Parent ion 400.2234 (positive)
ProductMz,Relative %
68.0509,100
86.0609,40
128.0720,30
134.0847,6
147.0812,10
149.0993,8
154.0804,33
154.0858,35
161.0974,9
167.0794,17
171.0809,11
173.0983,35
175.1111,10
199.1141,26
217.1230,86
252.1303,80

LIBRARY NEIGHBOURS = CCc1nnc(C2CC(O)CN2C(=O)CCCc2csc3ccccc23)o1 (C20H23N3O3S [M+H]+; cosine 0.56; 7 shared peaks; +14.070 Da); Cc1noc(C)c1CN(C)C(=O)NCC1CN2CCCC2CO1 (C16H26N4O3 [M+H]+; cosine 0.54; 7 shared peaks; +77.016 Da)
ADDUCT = [M+H]+
CANDIDATE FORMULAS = C22H29N3O4 (+0.8 ppm), C17H32F3N3O2S (-1.5 ppm), C18H33F3NO3P (+2.8 ppm), C20H34FN3S2 (-4.2 ppm), C15H26FN9O3 (+4.7 ppm); 64 CHNOPSFCl formulas within 10 ppm
FORMULA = C22H29N3O4
FRAGMENTS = 217.1230 C14H17O2+, 173.0983 C12H13O+, 154.0858 C8H12NO2+, 86.0609 C4H8NO+, 68.0509 C4H6N+
RDBE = 10
SMILES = CCc1nnc(C2CC(O)CN2C(=O)CCCOc2ccc3c(c2)CCCC3)o1
INSTRUMENT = Bruker timsTOF Pro 2
COLLISION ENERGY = 40 eV
CCS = 282.1
